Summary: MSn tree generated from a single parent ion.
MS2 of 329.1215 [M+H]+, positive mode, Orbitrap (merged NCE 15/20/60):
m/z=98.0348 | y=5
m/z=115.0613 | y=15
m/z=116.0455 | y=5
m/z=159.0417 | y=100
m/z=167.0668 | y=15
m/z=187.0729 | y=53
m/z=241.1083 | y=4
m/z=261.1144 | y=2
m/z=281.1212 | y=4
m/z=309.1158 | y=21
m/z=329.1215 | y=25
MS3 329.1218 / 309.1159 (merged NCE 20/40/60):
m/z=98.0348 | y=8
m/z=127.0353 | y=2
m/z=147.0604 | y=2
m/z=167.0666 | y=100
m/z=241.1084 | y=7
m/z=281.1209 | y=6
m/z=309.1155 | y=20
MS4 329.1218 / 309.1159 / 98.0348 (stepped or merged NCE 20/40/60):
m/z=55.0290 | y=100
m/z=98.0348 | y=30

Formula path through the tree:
C14H16F3N4O2+, minus FH gives C14H15F2N4O2+, minus C11H11F2NO gives C3H4N3O+
Question: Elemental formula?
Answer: C14H15F3N4O2
Question: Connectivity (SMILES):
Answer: CC(C)(C(=O)NCc1n[nH]c(=O)[nH]1)c1cccc(C(F)(F)F)c1
